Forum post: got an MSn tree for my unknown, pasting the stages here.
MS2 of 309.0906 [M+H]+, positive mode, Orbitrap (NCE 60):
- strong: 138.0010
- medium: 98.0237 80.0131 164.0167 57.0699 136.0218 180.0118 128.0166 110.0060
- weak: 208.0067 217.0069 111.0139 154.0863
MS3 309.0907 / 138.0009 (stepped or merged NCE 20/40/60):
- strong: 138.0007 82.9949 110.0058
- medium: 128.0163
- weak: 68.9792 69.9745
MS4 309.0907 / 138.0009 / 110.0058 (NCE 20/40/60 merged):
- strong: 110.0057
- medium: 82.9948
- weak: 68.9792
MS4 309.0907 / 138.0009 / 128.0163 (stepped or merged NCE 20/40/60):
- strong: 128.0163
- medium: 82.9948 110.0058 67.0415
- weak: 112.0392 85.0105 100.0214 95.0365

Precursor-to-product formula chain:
C14H17N2O4S+, minus C8H13NO3 gives C6H4NOS+, minus CO gives C5H4NS+
- Candidate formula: C14H16N2O4S
- Proposed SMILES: O=C(O)c1cccnc1SC1CC(=O)N(CCCC)C1=O
